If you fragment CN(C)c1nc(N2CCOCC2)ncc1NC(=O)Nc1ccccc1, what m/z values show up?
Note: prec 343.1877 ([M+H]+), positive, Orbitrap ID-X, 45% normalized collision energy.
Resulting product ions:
large: 250.130. medium: 206.103 224.151. small: 178.108 222.135.
